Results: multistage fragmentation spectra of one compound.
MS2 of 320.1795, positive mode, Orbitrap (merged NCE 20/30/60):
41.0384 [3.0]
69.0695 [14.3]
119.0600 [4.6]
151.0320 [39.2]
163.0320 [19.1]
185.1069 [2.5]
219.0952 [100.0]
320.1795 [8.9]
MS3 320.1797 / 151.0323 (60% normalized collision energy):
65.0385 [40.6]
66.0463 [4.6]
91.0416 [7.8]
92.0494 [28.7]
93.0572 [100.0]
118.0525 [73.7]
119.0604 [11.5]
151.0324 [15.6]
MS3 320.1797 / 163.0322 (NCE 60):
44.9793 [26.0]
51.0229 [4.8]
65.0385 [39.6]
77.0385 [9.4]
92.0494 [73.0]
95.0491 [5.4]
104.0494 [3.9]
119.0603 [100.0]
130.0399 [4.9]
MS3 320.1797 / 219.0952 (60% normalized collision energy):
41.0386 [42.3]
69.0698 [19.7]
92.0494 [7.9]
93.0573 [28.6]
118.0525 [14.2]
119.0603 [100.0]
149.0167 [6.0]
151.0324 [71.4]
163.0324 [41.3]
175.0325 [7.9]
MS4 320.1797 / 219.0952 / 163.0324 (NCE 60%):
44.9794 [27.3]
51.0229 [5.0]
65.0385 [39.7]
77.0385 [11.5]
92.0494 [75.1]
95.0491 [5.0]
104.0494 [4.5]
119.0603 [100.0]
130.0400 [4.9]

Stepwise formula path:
C17H26N3OS+, minus C10H19NO gives C7H7N2S+
C17H26N3OS+, minus C9H19NO gives C8H7N2S+
C17H26N3OS+, minus C5H11NO gives C12H15N2S+, minus C4H8 gives C8H7N2S+
adduct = [M+H]+
formula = C17H25N3OS
smiles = c1ccc(NC(=S)NC(=O)CCCC)c(N2CCCCC2)c1
